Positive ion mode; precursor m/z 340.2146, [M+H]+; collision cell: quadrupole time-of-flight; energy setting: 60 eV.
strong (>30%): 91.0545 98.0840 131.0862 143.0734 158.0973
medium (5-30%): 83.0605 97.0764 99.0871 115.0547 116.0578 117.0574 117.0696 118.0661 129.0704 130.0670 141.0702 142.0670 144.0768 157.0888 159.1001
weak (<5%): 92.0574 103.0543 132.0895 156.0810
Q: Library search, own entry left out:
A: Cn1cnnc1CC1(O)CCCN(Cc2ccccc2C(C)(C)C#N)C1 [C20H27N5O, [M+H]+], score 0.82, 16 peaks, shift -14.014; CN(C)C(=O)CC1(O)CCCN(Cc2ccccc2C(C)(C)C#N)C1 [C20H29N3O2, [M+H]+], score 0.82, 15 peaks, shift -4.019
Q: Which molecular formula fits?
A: C19H25N5O
Q: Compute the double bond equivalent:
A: 10
Q: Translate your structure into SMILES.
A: Cc1noc(C2CN(Cc3ccccc3C(C)(C)C#N)CCN2C)n1
